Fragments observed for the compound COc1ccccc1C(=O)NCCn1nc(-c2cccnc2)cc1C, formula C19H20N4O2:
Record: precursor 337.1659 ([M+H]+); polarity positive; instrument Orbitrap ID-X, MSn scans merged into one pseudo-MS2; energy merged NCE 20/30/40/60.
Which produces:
51.023 21
63.023 9 C5H3+
77.038 18 C6H5+
92.026 29 C6H4O+
95.049 33 C6H7O+
105.045 11 C6H5N2+
107.049 17 C7H7O+
134.060 28 C8H8NO+
135.044 80 C8H7O2+
163.063 9 C9H9NO2+
178.086 100 C10H12NO2+
337.166 27 C19H21N4O2+
